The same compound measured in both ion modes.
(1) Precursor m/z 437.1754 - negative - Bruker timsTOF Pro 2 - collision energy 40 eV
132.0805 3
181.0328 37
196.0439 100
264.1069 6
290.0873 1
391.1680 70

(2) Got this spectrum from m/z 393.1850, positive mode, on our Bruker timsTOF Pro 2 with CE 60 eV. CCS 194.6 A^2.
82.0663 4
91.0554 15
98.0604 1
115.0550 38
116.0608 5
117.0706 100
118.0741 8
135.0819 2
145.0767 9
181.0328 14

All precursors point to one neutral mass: 392.1772 from 437.1754 as [M+HCOO]-; 392.1777 from 393.1850 as [M+H]+.
- From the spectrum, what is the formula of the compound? C20H28N2O4S
- Label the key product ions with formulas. from the [M+H]+ precursor, 181.0328 C9H9O2S+; 117.0706 C9H9+; 115.0550 C9H7+; 91.0554 C7H7+; 82.0663 C5H8N+
- Common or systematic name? 1-(2,3-dihydro-1H-indene-5-sulfonyl)-N-[(oxolan-3-yl)methyl]piperidine-4-carboxamide
- SMILES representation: O=C(NCC1CCOC1)C1CCN(S(=O)(=O)c2ccc3c(c2)CCC3)CC1
